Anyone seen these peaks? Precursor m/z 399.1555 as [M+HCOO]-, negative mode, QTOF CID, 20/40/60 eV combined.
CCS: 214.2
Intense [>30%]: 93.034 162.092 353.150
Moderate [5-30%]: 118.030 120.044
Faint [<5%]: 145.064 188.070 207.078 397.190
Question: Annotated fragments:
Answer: 353.150 C20H21N2O4-, 162.092 C10H12NO-, 120.044 C7H6NO-, 118.030 C7H4NO-, 93.034 C6H5O-
Question: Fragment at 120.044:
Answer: C7H6NO-
Question: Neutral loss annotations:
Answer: CH2O2 (formic acid from the adduct) to 353.150
Question: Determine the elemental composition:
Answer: C20H22N2O4
Question: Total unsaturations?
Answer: 11
Question: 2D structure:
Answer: COC(=O)c1cccc(CNC(=O)NC2CC(C)Oc3ccccc32)c1
